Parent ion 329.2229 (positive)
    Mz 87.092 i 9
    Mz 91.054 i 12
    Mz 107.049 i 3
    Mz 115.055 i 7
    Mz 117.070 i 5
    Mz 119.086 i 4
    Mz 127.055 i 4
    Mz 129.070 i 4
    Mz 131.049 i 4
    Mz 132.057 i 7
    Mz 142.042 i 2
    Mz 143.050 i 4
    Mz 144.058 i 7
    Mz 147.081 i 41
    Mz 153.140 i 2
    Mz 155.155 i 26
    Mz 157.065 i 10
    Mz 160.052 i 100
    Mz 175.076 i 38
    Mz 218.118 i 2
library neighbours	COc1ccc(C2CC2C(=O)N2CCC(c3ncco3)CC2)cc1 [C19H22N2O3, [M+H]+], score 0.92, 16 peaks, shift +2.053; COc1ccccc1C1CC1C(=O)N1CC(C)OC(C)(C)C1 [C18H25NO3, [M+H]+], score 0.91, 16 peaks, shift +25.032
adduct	[M+H]+
candidate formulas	C20H28N2O2 (+1.7 ppm), C10H29FN8OS (-3.9 ppm), C16H24N8 (+9.8 ppm); 19 CHNOPSFCl formulas within 10 ppm
formula	C20H28N2O2
precursor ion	C20H29N2O2+
diagnostic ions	91.054 = benzyl/tropylium
smiles	COc1ccccc1C1CC1C(=O)N1CCN(C2CCCC2)CC1
instrument	Bruker timsTOF Pro 2
collision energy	40 eV
ccs	180.2
